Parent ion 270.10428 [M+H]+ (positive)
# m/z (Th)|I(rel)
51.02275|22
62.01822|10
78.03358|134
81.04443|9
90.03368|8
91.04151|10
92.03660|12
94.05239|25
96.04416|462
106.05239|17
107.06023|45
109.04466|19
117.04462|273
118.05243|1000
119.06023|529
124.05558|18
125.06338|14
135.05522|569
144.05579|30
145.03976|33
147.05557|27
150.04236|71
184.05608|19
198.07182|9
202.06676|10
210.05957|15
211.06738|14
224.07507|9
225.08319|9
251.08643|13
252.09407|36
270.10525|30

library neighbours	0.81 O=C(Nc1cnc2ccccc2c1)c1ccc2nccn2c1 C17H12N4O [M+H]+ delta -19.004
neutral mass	269.0964
formula	C15H12FN3O
fragments	252.09407 C15H11FN3+, 145.03976 C8H5N2O+, 119.06023 C7H7N2+, 118.05243 C7H6N2+, 117.04462 C7H5N2+
smiles	Cc1cc(F)ccc1NC(=O)c1ccc2nccn2c1
instrument	Orbitrap ID-X
collision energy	NCE 60%
